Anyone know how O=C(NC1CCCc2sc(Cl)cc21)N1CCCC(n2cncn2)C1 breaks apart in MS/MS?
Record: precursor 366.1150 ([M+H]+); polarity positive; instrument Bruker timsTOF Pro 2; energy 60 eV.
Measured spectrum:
<pre>
(84.082, 100)
(91.055, 10)
(110.060, 2)
(127.086, 6)
(130.973, 6)
(134.019, 4)
(135.027, 49)
(136.035, 73)
(137.016, 4)
(168.989, 3)
(171.004, 59)
(179.094, 2)
</pre>
